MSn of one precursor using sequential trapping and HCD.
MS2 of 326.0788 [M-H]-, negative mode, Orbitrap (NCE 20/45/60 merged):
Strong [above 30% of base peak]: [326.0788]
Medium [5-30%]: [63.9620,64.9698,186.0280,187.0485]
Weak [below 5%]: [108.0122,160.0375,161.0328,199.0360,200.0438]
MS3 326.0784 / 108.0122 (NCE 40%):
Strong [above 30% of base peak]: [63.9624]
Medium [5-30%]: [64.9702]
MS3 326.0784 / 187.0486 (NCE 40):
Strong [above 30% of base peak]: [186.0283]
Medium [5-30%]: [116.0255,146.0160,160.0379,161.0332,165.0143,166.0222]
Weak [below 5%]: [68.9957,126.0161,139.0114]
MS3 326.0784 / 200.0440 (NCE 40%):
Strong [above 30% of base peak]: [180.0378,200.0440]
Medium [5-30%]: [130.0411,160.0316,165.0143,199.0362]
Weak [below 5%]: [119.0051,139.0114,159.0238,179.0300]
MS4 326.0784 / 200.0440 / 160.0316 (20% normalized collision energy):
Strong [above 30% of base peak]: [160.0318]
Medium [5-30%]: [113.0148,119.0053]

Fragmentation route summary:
C11H15F3N3O3S-, minus C9H9F3N2O gives C2H6NO2S-
C11H15F3N3O3S-, minus C3H9NO3S gives C8H6F3N2-
FORMULA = C11H16F3N3O3S
SMILES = CCNS(=O)(=O)c1ccc(C(F)(F)F)nc1NCCOC
